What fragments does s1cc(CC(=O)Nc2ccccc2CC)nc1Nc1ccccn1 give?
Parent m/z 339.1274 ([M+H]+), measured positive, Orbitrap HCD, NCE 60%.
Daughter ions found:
tall [over 30%]: 190.0433 [C9H8N3S+]
medium [5 to 30%]: 96.0440; 105.0444; 119.0600; 120.0553; 150.0243; 163.0322
short [up to 5%]: 44.9792; 112.0211; 148.0754 [C9H10NO+]; 149.0164; 157.0632
